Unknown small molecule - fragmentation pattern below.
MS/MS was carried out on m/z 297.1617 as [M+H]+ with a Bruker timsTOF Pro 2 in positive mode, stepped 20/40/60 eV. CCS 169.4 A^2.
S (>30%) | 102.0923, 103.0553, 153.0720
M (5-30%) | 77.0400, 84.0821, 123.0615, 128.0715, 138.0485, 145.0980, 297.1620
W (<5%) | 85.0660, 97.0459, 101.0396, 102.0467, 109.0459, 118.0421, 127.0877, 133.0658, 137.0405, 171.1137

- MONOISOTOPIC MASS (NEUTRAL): 296.1536
- PRECURSOR_FORMULA: C15H22FN2O3+
- Annotate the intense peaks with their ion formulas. 153.0720 C9H10FO+; 145.0980 C6H13N2O2+; 102.0923 C5H12NO+
- Peak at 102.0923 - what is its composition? C5H12NO+
- Neutral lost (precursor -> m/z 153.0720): C6H12N2O2
- Diagnostic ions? 109.0459 = fluorobenzyl
- Proposed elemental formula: C15H21FN2O3
- In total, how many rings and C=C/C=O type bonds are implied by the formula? 6
- Which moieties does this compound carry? alcohol; methoxy; urea; benzene ring; pyrrolidine; aryl fluoride
- Can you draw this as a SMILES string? COc1cccc(F)c1C(C)NC(=O)N1CCCC1CO
